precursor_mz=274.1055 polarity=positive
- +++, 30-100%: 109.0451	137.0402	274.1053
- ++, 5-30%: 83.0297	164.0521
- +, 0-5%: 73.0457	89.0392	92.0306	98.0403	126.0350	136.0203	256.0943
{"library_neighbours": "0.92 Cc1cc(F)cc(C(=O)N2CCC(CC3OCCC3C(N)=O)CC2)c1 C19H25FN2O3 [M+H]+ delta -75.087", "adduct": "[M+H]+", "neutral_mass": "273.0977", "candidate_formulas": "C6H14F3N7S (-0.5 ppm), C16H16FNS (-1.9 ppm), C13H14F3NO2 (+2.1 ppm), C8H15ClF3N5 (+5.2 ppm), C7H17ClFN5O3 (-8.0 ppm); 26 CHNOPSFCl formulas within 10 ppm", "formula": "C13H14F3NO2", "precursor_ion": "C13H15F3NO2+", "smiles": "Cc1c(F)cccc1C(=O)N1CCC(O)(C(F)F)C1", "instrument": "Bruker timsTOF Pro 2", "collision_energy": "20/40/60 eV combined", "ccs": "156.1"}
